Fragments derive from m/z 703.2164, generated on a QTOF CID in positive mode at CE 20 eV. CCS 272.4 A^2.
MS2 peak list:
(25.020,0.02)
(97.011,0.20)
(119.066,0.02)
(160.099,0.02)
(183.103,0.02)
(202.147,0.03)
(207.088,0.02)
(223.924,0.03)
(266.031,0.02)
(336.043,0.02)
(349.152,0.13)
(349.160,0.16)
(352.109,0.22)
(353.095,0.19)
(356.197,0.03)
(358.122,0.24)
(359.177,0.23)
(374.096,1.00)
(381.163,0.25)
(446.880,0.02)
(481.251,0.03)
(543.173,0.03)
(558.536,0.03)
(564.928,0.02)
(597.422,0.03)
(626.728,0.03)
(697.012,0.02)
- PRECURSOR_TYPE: [2M+H]+
- So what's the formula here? C19H17N3O2S
- Proposed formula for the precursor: C38H35N6O4S2+
- Annotate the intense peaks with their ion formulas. 97.011 C5H5S+
- Structure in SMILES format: c1ccc2c(c1)CC(N(Cc1cccs1)C(=O)c1ccc(=O)[nH]n1)C2
